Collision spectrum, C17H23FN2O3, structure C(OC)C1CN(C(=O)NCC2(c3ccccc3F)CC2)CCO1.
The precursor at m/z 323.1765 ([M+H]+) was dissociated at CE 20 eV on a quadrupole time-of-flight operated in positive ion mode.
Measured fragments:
Dominant, 30-100%: 132.1025 [C6H14NO2+] | Intermediate, 5-30%: 323.1768 [C17H24FN2O3+]; 158.0819 [C7H12NO3+]; 102.0552 [C4H8NO2+]; 100.0760 [C5H10NO+]; 114.0554 [C5H8NO2+]; 175.1088 [C7H15N2O3+] | Minor, 0-5%: 116.0711 [C5H10NO2+]; 126.0556; 149.0763 [C10H10F+]; 291.1509 [C16H20FN2O2+]; 74.0602 [C3H8NO+]
Ion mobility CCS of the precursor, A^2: 169.8
